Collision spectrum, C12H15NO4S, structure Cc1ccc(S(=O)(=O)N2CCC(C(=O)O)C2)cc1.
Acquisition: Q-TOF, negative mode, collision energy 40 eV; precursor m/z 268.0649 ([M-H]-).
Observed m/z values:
63.9622 3% O2S-
91.0544 8% C7H7-
106.0652 6%
155.0170 100% C7H7O2S-
170.0281 34% C7H8NO2S-
224.0749 10% C11H14NO2S-
